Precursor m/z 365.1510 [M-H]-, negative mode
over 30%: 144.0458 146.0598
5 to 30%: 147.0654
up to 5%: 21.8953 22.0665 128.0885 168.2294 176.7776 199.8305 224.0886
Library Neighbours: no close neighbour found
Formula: C21H22N2O4
Smiles: CN(Cc1ccc(C(=O)O)cc1)C(=O)CCN1C(=O)CCc2ccccc21
Instrument: Bruker timsTOF Pro 2
Collision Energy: 40 eV
Ccs: 196.8
